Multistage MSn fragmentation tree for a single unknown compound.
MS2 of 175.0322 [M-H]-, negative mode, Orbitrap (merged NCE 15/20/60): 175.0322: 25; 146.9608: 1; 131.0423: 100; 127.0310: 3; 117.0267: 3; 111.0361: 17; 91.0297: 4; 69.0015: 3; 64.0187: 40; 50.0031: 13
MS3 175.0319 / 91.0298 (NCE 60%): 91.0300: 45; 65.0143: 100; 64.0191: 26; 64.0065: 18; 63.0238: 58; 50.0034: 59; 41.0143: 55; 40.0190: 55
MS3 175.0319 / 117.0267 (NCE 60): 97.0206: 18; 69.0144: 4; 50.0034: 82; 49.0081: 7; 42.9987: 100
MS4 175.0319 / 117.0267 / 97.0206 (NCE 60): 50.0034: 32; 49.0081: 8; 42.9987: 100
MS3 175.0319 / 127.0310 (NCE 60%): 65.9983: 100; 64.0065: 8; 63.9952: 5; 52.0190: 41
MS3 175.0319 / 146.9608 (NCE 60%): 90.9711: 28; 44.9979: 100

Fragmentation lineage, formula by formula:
C6H5F2N2O2-, minus CH2F2O2 gives C5H3N2-
C6H5F2N2O2-, minus C2H2O2 gives C4H3F2N2-, minus FH gives C4H2FN2-
C6H5F2N2O2-, minus CHFO gives C5H4FN2O-
1. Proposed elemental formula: C6H6F2N2O2
2. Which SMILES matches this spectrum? Cn1ncc(C(=O)O)c1C(F)F
